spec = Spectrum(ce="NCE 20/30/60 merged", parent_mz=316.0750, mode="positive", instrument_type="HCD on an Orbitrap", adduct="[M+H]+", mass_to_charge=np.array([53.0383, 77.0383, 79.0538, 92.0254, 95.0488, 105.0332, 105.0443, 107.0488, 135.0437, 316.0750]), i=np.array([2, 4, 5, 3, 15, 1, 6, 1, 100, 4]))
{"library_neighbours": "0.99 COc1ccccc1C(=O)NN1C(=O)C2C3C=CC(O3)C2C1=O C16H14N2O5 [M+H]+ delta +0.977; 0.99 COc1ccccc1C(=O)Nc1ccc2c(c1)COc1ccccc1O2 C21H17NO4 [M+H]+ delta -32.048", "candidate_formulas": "C15H13N3O3S (-0.1 ppm), C7H15ClFN7O2S (-1.0 ppm), C10H20Cl2N3O2P (+2.2 ppm), C12H11F2N3O5 (+3.3 ppm); 30 CHNOPSFCl formulas within 5 ppm", "formula": "C15H13N3O3S", "precursor_ion": "C15H14N3O3S+", "fragments": "135.0437 C8H7O2+, 95.0488 C6H7O+, 79.0538 C6H7+", "diagnostic_ions": "135.0437 = methylenedioxybenzyl or methoxybenzoyl; 77.0383 = phenyl", "rdbe": "11", "smiles": "COc1ccccc1C(=O)Nc1nnc(Cc2cccs2)o1"}
